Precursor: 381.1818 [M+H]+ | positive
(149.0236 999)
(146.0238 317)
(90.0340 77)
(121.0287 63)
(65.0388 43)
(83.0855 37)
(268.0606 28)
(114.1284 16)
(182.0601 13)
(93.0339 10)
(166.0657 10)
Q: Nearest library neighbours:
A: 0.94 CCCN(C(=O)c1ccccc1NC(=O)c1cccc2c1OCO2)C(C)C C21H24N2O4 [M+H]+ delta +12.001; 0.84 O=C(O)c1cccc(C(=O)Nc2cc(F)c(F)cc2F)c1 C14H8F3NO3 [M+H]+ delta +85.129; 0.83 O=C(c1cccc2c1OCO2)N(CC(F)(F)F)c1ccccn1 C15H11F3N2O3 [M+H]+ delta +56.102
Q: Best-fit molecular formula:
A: C22H24N2O4
Q: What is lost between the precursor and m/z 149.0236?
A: C14H20N2O
Q: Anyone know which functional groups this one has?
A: amide, benzene ring
Q: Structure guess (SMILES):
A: CN(C(=O)c1ccccc1NC(=O)c1cccc2c1OCO2)C1CCCCC1
Q: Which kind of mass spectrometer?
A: Bruker timsTOF Pro 2
Q: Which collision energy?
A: 60 eV
Q: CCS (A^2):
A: 191.8
